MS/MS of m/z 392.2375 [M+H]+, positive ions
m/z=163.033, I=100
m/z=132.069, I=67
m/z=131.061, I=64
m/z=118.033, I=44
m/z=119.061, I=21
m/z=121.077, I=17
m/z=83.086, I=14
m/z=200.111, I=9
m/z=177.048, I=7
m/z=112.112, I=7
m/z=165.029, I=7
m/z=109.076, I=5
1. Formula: C21H33N3O2S
2. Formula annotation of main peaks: 163.033 C8H7N2S+, 132.069 C8H8N2+, 131.061 C8H7N2+
3. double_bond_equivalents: 7
4. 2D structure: CN(C(=O)CSCC(=O)Nc1ccccc1NC(C)(C)C)C1CCCCC1
5. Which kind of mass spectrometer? Bruker timsTOF Pro 2
6. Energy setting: 60 eV
7. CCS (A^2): 199.8
